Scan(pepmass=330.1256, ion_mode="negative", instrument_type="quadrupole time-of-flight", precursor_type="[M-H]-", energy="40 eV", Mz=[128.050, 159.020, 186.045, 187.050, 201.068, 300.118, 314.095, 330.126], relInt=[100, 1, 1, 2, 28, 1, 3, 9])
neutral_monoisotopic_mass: 331.1321
Which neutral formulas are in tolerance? C20H17N3O2 (+2.4 ppm), C11H23ClFN3O5 (+5.6 ppm), C13H22FN5S2 (+8.5 ppm); 56 CHNOPSFCl formulas within 10 ppm
What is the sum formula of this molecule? C20H17N3O2
Which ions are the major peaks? 201.068 C11H9N2O2-, 128.050 C9H6N-
Compound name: N-[2-(propan-2-yl)-1,3-benzoxazol-5-yl]quinoline-5-carboxamide
Deduced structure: CC(C)c1nc2cc(NC(=O)c3cccc4ncccc34)ccc2o1
